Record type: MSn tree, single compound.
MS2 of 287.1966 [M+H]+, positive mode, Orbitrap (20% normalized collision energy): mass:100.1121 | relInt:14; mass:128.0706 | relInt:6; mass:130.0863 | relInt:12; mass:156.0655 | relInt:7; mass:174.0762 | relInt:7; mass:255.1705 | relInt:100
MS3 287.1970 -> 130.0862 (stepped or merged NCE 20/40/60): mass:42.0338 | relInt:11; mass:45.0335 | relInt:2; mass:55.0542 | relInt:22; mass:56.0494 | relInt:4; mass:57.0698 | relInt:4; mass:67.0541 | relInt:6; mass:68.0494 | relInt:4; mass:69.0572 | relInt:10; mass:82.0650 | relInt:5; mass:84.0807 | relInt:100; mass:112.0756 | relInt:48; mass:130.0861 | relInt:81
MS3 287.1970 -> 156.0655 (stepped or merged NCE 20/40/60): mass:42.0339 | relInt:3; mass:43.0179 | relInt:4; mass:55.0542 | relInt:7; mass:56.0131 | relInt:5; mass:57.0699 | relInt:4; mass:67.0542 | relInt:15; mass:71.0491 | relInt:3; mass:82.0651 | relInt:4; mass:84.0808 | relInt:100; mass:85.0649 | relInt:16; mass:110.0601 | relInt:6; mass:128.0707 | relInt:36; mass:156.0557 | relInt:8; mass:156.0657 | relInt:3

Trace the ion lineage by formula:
C14H27N2O4+ -(C8H15NO2)-> C6H12NO2+
C14H27N2O4+ -(C7H17NO)-> C7H10NO3+
1. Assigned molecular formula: C14H26N2O4
2. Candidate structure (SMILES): CCC(CC)(CNC(=O)N1CCC(C)(C(=O)O)C1)OC
